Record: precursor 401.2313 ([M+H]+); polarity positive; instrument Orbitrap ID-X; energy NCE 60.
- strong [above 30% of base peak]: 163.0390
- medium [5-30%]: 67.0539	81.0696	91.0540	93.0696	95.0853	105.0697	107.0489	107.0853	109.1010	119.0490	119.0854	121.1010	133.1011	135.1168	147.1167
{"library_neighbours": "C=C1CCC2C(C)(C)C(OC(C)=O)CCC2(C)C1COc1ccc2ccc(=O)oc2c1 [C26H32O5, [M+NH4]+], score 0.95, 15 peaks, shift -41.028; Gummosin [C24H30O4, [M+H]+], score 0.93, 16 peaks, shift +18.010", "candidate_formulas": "C18H25FN10 (-1.9 ppm), C24H32O5 (-2.4 ppm), C17H37FN2O3S2 (+2.6 ppm), C16H34ClFN4O4 (-3.1 ppm), C17H38ClN2O4P (-4.4 ppm); 39 CHNOPSFCl formulas within 5 ppm", "formula": "C24H32O5", "fragments": "163.0390 C9H7O3+; 119.0854 C9H11+; 107.0853 C8H11+", "np_class": "Shikimates and Phenylpropanoids; Coumarins", "groups": "alcohol; benzene ring", "smiles": "CC1(O)CCC2C(C)(C)C(O)CCC2(C)C1COc1ccc2ccc(=O)oc2c1", "name": "7-[(2,6-dihydroxy-2,5,5,8a-tetramethyl-3,4,4a,6,7,8-hexahydro-1H-naphthalen-1-yl)methoxy]chromen-2-one", "main_genus": "Ferula"}
